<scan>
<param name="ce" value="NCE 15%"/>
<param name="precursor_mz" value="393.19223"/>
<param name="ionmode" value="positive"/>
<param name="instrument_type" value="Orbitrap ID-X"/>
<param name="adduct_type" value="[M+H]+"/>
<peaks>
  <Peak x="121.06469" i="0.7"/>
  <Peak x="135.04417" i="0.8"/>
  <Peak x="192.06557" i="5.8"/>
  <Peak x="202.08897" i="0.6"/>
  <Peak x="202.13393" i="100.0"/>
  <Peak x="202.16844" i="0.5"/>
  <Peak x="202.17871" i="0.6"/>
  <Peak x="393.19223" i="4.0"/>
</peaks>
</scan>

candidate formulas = C22H24N4O3 (+0.3 ppm), C12H22F2N10O3 (+1.3 ppm), C15H24N10OS (-1.5 ppm), C17H32F4OS2 (+4.8 ppm); 48 CHNOPSFCl formulas within 5 ppm
formula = C22H24N4O3
fragments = 202.13393 C12H16N3+; 192.06557 C10H10NO3+
groups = amide, methoxy, benzene ring, pyridine, piperidine
smiles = COc1cccc(C(=O)NCC(=O)N2CCC(c3c[nH]c4ncccc34)CC2)c1
